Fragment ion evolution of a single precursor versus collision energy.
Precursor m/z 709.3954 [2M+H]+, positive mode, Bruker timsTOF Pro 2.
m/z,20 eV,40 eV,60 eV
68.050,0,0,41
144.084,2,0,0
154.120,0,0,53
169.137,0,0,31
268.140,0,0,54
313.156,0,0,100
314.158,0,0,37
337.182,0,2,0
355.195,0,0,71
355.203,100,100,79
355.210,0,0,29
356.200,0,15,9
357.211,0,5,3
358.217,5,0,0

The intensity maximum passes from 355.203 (C21H27N2O3+) at low energy to 313.156 (C18H21N2O3+) at high energy.
1. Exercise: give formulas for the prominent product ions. 355.203 C21H27N2O3+; 313.156 C18H21N2O3+; 68.050 C4H6N+
2. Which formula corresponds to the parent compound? C21H26N2O3
3. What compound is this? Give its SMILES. CC1CN(C(=O)COc2ccc3ccccc3c2)CC1N1CCOCC1
4. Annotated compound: 1-[3-methyl-4-(morpholin-4-yl)pyrrolidin-1-yl]-2-(naphthalen-2-yloxy)ethan-1-one
